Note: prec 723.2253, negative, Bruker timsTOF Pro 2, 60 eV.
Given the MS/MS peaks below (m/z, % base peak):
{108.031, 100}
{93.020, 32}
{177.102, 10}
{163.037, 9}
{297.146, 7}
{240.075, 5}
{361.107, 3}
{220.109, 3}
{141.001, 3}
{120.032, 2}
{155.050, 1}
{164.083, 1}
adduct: [2M-H]-
fragments: 108.031 C3H2N5-
formula: C15H18N6O3S
groups: sulfonamide, benzene ring
smiles: CC(C)(C)C(NS(=O)(=O)c1ccccc1)c1nc(-c2nnc[nH]2)no1
name: N-{2,2-dimethyl-1-[3-(4H-1,2,4-triazol-3-yl)-1,2,4-oxadiazol-5-yl]propyl}benzenesulfonamide
